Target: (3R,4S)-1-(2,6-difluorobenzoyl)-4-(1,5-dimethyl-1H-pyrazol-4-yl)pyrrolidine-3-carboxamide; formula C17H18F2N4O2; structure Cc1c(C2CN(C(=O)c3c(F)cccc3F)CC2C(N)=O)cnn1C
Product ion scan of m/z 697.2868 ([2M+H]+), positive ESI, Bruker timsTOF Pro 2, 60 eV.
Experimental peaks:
- HIGH (>30%): 141.015	278.109
- MID (5-30%): 109.073	109.078	175.089	235.099
Collision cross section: 263.0
